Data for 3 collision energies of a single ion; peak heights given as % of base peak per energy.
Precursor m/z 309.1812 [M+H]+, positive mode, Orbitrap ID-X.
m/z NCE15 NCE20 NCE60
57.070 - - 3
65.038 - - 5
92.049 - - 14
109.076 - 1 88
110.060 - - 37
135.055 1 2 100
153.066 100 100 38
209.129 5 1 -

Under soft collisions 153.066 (C7H9N2O2+) leads; under hard collisions 135.055 (C7H7N2O+) leads.
- Top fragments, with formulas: 153.066 C7H9N2O2+; 135.055 C7H7N2O+; 109.076 C6H9N2+; 92.049 C6H6N+
- Which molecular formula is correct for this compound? C16H24N2O4
- Structure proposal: C(=O)(OC(C)(C)C)N(C(=O)OC(C)(C)C)c1cccc(C)n1
